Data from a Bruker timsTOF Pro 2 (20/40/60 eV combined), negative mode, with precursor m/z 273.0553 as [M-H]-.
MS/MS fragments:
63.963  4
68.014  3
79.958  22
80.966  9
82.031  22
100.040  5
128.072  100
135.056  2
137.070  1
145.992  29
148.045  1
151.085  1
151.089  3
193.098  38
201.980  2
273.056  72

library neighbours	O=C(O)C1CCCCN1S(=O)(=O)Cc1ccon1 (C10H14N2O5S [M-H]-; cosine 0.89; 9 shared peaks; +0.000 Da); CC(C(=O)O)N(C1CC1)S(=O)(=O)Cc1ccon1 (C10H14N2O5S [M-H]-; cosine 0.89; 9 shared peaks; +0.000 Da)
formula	C10H14N2O5S
fragments	145.992 C4H4NO3S-, 128.072 C6H10NO2-, 100.040 C4H6NO2-, 82.031 C4H4NO-, 79.958 O3S-, 68.014 C3H2NO-, 63.963 O2S-
smiles	O=C(O)CN(C1CCC1)S(=O)(=O)Cc1ccon1
